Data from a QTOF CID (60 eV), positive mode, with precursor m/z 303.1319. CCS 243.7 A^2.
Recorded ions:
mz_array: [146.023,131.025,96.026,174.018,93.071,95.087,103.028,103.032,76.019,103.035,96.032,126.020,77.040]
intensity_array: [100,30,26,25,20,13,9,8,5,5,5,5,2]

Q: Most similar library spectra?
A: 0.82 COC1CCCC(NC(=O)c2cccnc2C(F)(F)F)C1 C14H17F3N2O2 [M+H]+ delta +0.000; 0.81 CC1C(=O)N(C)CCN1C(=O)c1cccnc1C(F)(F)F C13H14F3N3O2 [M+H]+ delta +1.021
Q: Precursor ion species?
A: [M+H]+
Q: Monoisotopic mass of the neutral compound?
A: 302.1242
Q: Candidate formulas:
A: C14H17F3N2O2 (+1.4 ppm), C8H19FN4O7 (+2.8 ppm), C13H22ClF3O2 (-4.7 ppm); 38 CHNOPSFCl formulas within 10 ppm
Q: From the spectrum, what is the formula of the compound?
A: C14H17F3N2O2
Q: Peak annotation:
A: 174.018 C7H3F3NO+, 146.023 C8H4NO2+, 103.028 C6H3N2+, 95.087 C7H11+, 76.019 C5H2N+
Q: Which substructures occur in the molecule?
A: amide, alcohol, pyridine, trifluoromethyl
Q: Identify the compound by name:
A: N-(2-cyclopentyl-2-hydroxyethyl)-2-(trifluoromethyl)pyridine-3-carboxamide
Q: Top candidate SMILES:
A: O=C(NCC(O)C1CCCC1)c1cccnc1C(F)(F)F
